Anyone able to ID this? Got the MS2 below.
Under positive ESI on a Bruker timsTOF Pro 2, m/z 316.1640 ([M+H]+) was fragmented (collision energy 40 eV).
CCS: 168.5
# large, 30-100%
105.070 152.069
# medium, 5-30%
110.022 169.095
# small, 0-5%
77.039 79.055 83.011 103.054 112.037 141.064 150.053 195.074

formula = C15H20F3N3O
smiles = CC(NC(=O)NC1CCN(CC(F)(F)F)C1)c1ccccc1
name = 1-(1-phenylethyl)-3-[1-(2,2,2-trifluoroethyl)pyrrolidin-3-yl]urea
